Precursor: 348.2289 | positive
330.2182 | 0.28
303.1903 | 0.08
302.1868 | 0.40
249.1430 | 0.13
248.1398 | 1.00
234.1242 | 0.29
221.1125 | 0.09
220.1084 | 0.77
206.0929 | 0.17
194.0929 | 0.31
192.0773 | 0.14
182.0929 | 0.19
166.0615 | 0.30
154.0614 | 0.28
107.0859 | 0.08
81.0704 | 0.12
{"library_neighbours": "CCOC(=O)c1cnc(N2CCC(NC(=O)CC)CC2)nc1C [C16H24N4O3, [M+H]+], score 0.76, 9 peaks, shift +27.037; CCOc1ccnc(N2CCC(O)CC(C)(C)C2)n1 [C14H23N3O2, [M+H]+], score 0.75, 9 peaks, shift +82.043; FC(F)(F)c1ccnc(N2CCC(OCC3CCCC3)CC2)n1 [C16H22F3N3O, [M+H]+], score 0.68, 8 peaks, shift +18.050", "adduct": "[M+H]+", "formula": "C19H29N3O3", "fragments": "302.1868 C17H24N3O2+; 248.1398 C13H18N3O2+; 220.1084 C11H14N3O2+", "name": "ethyl 2-[2-(2-hydroxycyclohexyl)piperidin-1-yl]-4-methylpyrimidine-5-carboxylate", "smiles": "CCOC(=O)c1cnc(N2CCCCC2C2CCCCC2O)nc1C", "instrument": "Bruker timsTOF Pro 2", "collision_energy": "40 eV", "ccs": "188.3"}
